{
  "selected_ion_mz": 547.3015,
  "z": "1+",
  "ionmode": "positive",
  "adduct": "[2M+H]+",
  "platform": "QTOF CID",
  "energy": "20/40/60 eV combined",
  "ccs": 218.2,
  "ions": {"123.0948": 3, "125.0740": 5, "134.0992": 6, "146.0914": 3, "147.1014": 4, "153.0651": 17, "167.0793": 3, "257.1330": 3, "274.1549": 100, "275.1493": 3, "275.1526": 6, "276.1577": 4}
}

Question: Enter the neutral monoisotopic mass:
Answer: 273.1477
Question: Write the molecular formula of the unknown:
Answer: C15H19N3O2
Question: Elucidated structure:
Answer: CN1CCN(C(=O)C2CCC(=O)N2)Cc2ccccc21
Question: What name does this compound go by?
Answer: 5-(1-methyl-2,3,4,5-tetrahydro-1H-1,4-benzodiazepine-4-carbonyl)pyrrolidin-2-one
